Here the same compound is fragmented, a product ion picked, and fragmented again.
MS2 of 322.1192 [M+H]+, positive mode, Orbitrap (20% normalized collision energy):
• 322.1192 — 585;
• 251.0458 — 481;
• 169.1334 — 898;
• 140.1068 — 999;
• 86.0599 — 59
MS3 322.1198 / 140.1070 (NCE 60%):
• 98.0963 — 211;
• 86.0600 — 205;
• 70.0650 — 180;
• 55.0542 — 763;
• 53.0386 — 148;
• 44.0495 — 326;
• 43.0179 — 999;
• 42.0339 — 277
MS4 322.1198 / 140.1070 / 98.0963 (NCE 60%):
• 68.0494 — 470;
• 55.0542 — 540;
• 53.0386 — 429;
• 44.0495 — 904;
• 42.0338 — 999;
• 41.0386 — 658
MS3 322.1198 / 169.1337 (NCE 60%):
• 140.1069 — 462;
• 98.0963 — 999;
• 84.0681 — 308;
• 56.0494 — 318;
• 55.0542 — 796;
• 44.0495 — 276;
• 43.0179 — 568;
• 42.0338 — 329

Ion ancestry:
C13H19F3N3OS+, minus C5H5F3N2S gives C8H14NO+, minus C2H2O gives C6H12N+
C13H19F3N3OS+, minus C4H2F3NS gives C9H17N2O+
1. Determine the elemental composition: C13H18F3N3OS
2. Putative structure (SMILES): CC(=O)N1CCN(Cc2ncc(C(F)(F)F)s2)C(C)(C)C1
